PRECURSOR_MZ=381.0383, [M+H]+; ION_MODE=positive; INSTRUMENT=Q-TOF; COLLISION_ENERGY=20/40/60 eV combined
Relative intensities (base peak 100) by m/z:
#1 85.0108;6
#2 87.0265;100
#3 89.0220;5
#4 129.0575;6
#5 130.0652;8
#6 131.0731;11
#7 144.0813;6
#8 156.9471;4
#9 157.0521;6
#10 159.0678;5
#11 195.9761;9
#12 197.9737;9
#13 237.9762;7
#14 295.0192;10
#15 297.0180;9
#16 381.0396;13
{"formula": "C15H17BrN4OS", "smiles": "Cc1c(C(=O)N(C)C2CCSC2)nnn1-c1cccc(Br)c1"}
